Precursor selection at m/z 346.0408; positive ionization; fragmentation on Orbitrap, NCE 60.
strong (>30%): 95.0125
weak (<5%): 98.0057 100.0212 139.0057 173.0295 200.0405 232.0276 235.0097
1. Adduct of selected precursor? [M+H]+
2. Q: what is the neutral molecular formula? C16H12ClN3O2S
3. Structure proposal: O=C(Nc1c2c(nn1-c1cccc(Cl)c1)CSC2)c1ccco1
